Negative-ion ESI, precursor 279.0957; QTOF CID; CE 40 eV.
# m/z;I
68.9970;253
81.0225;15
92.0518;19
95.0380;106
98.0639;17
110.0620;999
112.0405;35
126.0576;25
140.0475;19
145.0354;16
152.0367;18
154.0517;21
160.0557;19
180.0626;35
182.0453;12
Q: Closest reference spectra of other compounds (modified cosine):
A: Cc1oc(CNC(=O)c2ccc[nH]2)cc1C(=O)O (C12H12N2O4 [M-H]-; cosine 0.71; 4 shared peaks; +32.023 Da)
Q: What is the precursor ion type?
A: [M-H]-
Q: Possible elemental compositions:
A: C11H15F3N2O3 (-1.8 ppm), C8H16N4O7 (+3.8 ppm), C14H17FN2OS (-5.7 ppm), C8H16F4N2O4 (-5.9 ppm), C9H14F6N2O (+6.9 ppm); 27 CHNOPSFCl formulas within 10 ppm
Q: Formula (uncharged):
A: C11H15F3N2O3
Q: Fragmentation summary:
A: 112.0405 C5H6NO2-, 95.0380 C5H5NO-
Q: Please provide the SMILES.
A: CCc1nocc1C(=O)NC(C)(C)C(O)C(F)(F)F
Q: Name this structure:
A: 3-ethyl-N-(4,4,4-trifluoro-3-hydroxy-2-methylbutan-2-yl)-1,2-oxazole-4-carboxamide
